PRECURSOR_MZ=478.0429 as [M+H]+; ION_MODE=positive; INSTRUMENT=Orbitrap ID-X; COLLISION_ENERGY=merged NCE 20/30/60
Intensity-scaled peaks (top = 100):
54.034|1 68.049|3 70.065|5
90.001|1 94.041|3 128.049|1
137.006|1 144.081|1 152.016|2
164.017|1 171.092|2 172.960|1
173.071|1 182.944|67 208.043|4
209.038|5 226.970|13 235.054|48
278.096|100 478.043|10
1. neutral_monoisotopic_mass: 477.0358
2. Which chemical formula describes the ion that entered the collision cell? C20H21BrN3O4S+
3. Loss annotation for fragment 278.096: C7H5BrO2
4. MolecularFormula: C20H20BrN3O4S
5. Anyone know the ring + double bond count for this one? 12
6. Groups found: ester; tertiary amine; sulfonamide; benzene ring; piperazine; aryl bromide
7. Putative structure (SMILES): O=C(OCCN1CCN(C2=NS(=O)(=O)c3ccccc32)CC1)c1ccccc1Br
8. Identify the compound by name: 2-[4-(1,1-dioxido-1,2-benzisothiazol-3-yl)-1-piperazinyl]ethyl 2-bromobenzoate
